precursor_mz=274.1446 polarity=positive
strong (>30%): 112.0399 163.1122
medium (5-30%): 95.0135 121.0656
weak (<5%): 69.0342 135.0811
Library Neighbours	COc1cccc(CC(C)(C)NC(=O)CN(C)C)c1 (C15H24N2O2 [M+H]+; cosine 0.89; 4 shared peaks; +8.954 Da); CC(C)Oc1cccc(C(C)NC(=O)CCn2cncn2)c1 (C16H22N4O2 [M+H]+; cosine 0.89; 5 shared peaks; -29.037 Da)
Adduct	[M+H]+
Neutral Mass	273.1365
Formula	C16H19NO3
Smiles	c1cc(CC(C)(C)NC(=O)c2ccoc2)ccc1OC
Name	N-[1-(4-methoxyphenyl)-2-methylpropan-2-yl]furan-3-carboxamide
Instrument	Bruker timsTOF Pro 2
Collision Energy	20 eV
